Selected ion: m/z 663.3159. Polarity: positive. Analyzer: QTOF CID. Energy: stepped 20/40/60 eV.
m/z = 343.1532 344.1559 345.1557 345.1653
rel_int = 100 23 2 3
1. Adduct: [2M+Na]+
2. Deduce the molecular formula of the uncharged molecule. C19H20N4O
